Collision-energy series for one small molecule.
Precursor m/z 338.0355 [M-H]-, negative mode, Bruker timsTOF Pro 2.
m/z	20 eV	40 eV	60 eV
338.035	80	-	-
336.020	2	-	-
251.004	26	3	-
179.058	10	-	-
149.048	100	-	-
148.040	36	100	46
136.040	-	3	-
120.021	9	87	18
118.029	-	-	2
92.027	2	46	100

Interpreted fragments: 251.004 C13H9Cl2O-; 149.048 C8H7NO2-; 148.040 C8H6NO2-. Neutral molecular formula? C16H15Cl2NO3. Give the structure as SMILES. c1cc(C(=O)NCCO)ccc1OCc1ccc(Cl)c(Cl)c1.
